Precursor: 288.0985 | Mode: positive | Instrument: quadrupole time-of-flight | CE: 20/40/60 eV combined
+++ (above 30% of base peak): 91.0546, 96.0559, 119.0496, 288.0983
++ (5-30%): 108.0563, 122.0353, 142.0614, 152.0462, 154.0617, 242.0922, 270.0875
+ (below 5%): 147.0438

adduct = [M+H]+
neutral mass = 287.0906
diagnostic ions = 91.0546 = benzyl/tropylium
formula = C14H13N3O4
rdbe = 10
groups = carboxylic acid, amide, benzene ring, pyrazole
smiles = C1(C(=O)Nc2ccn(CC(=O)O)n2)COc2ccccc21
name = 2-[3-(2,3-dihydro-1-benzofuran-3-amido)-1H-pyrazol-1-yl]acetic acid
